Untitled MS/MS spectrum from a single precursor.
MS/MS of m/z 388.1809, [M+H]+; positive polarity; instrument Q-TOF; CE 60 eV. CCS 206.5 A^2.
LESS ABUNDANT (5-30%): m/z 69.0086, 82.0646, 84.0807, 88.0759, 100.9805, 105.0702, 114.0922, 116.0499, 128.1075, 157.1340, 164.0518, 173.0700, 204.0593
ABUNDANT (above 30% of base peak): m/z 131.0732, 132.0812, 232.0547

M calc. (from [M+H]+): 388.1809 - 1.0073 = 387.1736 Da
Candidates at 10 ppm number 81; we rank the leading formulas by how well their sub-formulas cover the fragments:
C16H26FN5O3S -1.1 ppm, 100%
C19H25N5O2S +1.9 ppm, 100%
C17H27FN3O4P +3.4 ppm, 100%
C18H27ClFN3O3 +2.9 ppm, 98%
Candidate C19H25N5O2S preferred (+1.9 ppm, RDBE 10); candidates such as C16H26FN5O3S achieve the same coverage only with more heteroatom kinds.
Interpreting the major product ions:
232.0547 C11H10N3OS+, loss of C8H16N2O
157.1340 C8H17N2O+, loss of C11H9N3OS
128.1075 C7H14NO+, loss of C12H12N4OS
105.0702 C8H9+, loss of C11H17N5O2S
88.0759 C4H10NO+, loss of C15H16N4OS
84.0807 C5H10N+, loss of C14H16N4O2S; tetrahydropyridinium (piperidine type)
69.0086 C2HN2O+, loss of C17H25N3OS
Output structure Cc1cc(C)cc(-c2nnc(NC(=O)N3CCC4OCCN(C)C4C3)s2)c1, formula C19H25N5O2S.
